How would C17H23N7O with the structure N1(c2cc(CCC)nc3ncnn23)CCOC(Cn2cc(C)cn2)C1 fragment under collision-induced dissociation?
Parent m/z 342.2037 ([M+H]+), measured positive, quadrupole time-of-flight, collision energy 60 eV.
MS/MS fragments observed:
94.066 312 C6H8N+
95.036 205
95.062 292 C5H7N2+
109.051 112
121.077 999 C7H9N2+
137.082 369
139.087 203 C7H11N2O+
148.075 142 C9H10NO+
149.072 162 C8H9N2O+
175.086 225
178.110 136 C8H12N5+
204.125 145 C10H14N5+
